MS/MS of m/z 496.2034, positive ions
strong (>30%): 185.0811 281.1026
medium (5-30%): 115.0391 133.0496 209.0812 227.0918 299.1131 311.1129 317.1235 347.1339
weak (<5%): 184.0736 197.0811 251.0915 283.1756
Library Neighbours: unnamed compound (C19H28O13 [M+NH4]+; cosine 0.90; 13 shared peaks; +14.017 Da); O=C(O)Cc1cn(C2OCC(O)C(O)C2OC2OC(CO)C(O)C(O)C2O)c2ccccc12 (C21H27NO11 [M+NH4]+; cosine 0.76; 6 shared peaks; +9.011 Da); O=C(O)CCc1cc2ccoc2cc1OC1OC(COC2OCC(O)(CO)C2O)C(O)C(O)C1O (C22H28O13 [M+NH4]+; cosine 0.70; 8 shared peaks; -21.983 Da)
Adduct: [M+NH4]+
Candidate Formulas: C31H27O3P (-0.4 ppm), C14H27Cl2F3N10O (-0.6 ppm), C20H30O13 (+2.0 ppm), C24H24FN6O2P (+2.8 ppm), C16H30Cl2F2N6O4 (+4.6 ppm); 158 CHNOPSFCl formulas within 5 ppm
Formula: C20H30O13
Precursor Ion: C20H34NO13+
Fragments: 281.1026 C14H17O6+; 209.0812 C11H13O4+; 185.0811 C9H13O4+
Class: Organic oxygen compounds > Organooxygen compounds > Carbohydrates and carbohydrate conjugates
Smiles: COc1cc(OC2OC(COC3OCC(O)(CO)C3O)C(O)C(O)C2O)cc(OC)c1OC
Name: Kelampayoside A
Reported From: Nauclea orientalis, Betula maximowicziana and 3 more
Instrument: Orbitrap ID-X
Collision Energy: 15% (normalized)
